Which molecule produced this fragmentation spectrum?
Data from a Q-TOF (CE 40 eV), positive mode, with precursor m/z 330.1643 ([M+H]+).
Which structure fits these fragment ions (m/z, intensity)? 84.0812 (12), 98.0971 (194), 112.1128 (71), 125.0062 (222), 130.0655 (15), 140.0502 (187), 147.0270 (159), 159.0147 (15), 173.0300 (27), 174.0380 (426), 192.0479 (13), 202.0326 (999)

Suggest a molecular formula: C18H23N3OS
In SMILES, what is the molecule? CCN1CCC(NC(=O)c2ccc(-c3ccsc3)nc2C)CC1
